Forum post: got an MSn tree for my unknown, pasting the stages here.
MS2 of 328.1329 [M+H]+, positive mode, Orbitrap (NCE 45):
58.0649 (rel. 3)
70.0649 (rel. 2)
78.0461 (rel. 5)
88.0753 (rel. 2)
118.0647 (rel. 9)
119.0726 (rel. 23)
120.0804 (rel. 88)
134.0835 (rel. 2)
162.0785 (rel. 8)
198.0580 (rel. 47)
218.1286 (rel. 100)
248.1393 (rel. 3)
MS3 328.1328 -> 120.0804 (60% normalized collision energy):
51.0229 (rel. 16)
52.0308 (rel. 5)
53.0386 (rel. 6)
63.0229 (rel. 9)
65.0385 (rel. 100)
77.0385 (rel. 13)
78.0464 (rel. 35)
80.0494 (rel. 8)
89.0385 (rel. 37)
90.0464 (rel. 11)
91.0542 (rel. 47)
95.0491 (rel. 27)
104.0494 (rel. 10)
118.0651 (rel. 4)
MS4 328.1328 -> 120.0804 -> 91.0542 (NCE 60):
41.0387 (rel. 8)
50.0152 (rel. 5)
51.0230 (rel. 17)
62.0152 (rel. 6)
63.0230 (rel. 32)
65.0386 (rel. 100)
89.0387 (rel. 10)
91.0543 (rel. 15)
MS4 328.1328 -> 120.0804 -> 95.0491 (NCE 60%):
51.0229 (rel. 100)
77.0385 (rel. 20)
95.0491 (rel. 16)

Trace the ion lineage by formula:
C14H22N3O4S+ -(C6H12N2O4S)-> C8H10N+ -(CH3N)-> C7H7+
Which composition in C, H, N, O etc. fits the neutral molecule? C14H21N3O4S. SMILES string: CN(c1cccc(CNC(=O)NC2(C)COC2)c1)S(C)(=O)=O.
